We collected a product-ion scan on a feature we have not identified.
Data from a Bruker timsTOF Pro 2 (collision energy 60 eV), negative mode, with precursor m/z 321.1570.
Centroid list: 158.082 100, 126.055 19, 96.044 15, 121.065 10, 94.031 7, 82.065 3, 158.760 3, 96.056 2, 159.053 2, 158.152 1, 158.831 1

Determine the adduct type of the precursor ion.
[M-H]-
Which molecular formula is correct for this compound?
C15H22N4O4
Compound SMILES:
C1N(C(=O)Nc2cn(C)nc2C2CC2)CCC1(COC)C(=O)O
